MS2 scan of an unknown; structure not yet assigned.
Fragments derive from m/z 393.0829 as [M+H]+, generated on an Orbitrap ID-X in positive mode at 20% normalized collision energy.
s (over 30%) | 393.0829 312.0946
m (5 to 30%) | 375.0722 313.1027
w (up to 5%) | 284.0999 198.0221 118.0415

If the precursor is [M+H]+, then M = 393.0829 - 1.0073 = 392.0756 Da.
Mass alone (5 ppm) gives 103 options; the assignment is C17H14F2N4O3S, error +0.4 ppm, RDBE 12.
Given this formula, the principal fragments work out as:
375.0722 C17H13F2N4O2S+, loss of water (H2O)
313.1027 C17H13F2N3O+, loss of H2NO2S
312.0946 C17H12F2N3O+, loss of H3NO2S
284.0999 C16H12F2N3+, loss of CH3NO3S
198.0221 C8H8NO3S+, loss of C9H7F2N3
For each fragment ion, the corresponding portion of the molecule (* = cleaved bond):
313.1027 *Cc1ccc(C(=O)Nc2cc(-c3cc(F)cc(F)c3)[nH]n2)cc1
312.0946 *Cc1ccc(C(=O)Nc2cc(-c3cc(F)cc(F)c3)[nH]n2)cc1
198.0221 *C(=O)c1ccc(CS(N)(=O)=O)cc1
Match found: C17H14F2N4O3S / NS(=O)(=O)Cc1ccc(C(=O)Nc2cc(-c3cc(F)cc(F)c3)[nH]n2)cc1
